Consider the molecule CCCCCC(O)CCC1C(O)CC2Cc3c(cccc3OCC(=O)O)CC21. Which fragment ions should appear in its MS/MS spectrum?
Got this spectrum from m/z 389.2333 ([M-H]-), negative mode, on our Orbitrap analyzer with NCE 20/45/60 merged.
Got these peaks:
120.058 30 C8H8O-
143.050 77 C10H7O-
213.128 93 C15H17O-
231.138 85 C15H19O2-
287.201 29 C19H27O2-
311.200 52 C21H27O2-
313.216 143 C21H29O2-
329.211 23 C21H29O3-
331.226 999 C21H31O3-
345.242 20 C22H33O3-
389.232 908 C23H33O5-
